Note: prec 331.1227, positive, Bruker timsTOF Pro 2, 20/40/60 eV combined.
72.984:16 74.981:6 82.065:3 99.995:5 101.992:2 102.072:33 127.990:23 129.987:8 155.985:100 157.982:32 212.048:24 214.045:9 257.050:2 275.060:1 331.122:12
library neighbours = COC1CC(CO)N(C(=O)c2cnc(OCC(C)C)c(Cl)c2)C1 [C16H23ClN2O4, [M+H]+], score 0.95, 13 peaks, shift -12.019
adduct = [M+H]+
formula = C15H20ClFN2O3
fragments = 212.048 C10H11ClNO2+; 155.985 C6H3ClNO2+; 127.990 C5H3ClNO+; 102.072 C5H9FN+; 99.995 C4H3ClN+
smiles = CC(C)COc1ncc(C(=O)N2CC(F)CC2CO)cc1Cl
